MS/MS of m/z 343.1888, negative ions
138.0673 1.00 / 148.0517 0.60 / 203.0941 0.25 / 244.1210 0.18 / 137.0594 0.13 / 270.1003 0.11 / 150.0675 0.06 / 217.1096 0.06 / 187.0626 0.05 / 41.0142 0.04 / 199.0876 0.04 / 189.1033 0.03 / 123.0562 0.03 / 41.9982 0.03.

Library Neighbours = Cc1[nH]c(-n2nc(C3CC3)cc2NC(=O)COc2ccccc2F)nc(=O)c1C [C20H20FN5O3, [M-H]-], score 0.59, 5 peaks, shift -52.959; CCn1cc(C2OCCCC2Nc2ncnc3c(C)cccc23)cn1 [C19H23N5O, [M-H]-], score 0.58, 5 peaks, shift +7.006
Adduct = [M-H]-
Formula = C17H24N6O2
Fragments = 244.1210 C12H14N5O-, 203.0941 C10H11N4O-, 148.0517 C7H6N3O-
Diagnostic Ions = 41.9982 = cyanate
Smiles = Cc1nc(-n2nc(C3CC3)cc2NC(=O)NC(C)(C)C)[nH]c(=O)c1C
Instrument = Orbitrap ID-X
Collision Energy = NCE 60%
